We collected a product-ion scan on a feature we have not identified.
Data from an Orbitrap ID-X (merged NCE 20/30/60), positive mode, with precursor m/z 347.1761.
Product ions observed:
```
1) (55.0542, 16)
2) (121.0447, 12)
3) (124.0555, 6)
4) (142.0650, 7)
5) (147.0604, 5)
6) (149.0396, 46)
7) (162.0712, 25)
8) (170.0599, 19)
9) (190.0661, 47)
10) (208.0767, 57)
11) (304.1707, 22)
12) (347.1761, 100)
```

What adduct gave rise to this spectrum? [M+H]+. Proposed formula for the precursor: C19H24FN2O3+. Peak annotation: 208.0767 C11H11FNO2+; 190.0661 C11H9FNO+; 162.0712 C10H9FN+. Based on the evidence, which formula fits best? C19H23FN2O3. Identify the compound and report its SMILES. CC1=C(C(=O)OCC2CCCCC2)C(c2ccccc2F)NC(=O)N1.
